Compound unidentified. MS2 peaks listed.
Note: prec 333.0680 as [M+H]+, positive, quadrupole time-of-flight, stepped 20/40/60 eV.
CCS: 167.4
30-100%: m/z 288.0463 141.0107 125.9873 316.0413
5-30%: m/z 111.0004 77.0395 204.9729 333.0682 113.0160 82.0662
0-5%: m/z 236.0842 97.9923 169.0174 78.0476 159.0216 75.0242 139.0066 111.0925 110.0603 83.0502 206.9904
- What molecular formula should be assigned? C13H17ClN2O4S
- Top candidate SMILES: c1(OC)ccc(Cl)c(S(=O)(=O)N2CC(C)C(C(N)=O)C2)c1
- Library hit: (3S,4S)-1-(2-chloro-5-methoxybenzenesulfonyl)-4-methylpyrrolidine-3-carboxamide
